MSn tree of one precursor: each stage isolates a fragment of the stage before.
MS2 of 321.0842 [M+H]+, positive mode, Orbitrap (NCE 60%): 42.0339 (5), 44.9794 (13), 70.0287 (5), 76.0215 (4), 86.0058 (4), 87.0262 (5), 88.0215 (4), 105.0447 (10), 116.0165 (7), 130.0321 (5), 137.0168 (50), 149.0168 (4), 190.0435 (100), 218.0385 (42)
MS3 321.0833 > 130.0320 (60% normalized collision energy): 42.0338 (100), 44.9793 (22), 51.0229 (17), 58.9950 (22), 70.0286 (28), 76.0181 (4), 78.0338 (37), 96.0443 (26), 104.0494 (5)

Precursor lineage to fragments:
C14H17N4OS2+ -(C9H9N3S)-> C5H8NOS+
{"formula": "C14H16N4OS2", "name": "N-[4-METHYL-5-(THIOMORPHOLINE-4-CARBONYL)-1,3-THIAZOL-2-YL]PYRIDIN-2-AMINE", "smiles": "Cc1nc(Nc2ccccn2)sc1C(=O)N1CCSCC1"}
